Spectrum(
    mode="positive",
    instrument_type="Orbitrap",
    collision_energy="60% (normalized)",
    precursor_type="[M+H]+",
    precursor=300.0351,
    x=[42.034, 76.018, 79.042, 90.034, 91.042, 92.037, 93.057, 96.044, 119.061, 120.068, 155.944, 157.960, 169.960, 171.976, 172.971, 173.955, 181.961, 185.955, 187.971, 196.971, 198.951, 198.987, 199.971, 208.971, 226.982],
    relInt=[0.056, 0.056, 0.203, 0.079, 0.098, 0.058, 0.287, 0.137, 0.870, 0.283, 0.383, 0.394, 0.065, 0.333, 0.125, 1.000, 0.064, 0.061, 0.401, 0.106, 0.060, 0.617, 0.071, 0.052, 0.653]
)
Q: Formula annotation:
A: C11H14BrN3O2
Q: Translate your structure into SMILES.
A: CN(C)c1ncc(Br)cc1C(=O)N1CC(O)C1
